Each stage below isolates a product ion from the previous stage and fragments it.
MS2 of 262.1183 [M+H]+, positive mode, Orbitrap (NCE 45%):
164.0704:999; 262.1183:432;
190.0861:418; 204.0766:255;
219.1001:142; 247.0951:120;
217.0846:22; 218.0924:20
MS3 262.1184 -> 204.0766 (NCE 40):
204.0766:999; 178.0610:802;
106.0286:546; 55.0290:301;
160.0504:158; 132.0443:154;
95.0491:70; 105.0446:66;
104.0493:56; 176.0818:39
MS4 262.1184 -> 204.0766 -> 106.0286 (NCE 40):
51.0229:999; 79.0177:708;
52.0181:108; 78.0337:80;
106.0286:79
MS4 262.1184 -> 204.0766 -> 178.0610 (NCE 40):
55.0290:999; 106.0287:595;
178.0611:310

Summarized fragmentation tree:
C13H16N3O3+ -(C3H6O)-> C10H10N3O2+ -(C2H2)-> C8H8N3O2+
1. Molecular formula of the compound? C13H15N3O3
2. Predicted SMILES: COc1cc(OC)cc(-c2nnc3n2CCOC3)c1
